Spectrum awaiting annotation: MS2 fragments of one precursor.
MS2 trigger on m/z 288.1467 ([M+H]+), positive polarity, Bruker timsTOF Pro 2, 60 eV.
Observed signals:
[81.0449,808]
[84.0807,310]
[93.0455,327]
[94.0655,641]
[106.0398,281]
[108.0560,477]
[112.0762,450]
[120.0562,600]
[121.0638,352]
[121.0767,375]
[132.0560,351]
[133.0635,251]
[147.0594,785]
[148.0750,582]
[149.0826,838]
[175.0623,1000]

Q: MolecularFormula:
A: C14H17N5O2
Q: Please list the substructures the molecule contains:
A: amide, lactam, pyridine, pyrazole
Q: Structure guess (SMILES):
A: O=C(Nc1cnc2[nH]nc(C)c2c1)C1CCN(C)C(=O)C1
